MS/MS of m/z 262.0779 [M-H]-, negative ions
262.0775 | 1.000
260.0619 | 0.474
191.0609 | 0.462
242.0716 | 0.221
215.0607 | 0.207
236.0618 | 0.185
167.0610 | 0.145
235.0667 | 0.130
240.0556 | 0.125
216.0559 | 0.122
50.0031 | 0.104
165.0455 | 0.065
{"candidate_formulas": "C6H8F3N9 (-1.1 ppm), C16H10FN3 (-2.7 ppm), C10H18ClN3OS (-2.8 ppm); 10 CHNOPSFCl formulas within 5 ppm", "formula": "C16H10FN3", "precursor_ion": "C16H9FN3-", "fragments": "242.0716 C16H8N3-, 167.0610 C11H7N2-, 165.0455 C11H5N2-", "smiles": "Fc1ccc(-c2ccc3c(c2)[nH]c2ccncc23)cn1", "instrument": "Orbitrap ID-X", "collision_energy": "NCE 75%"}
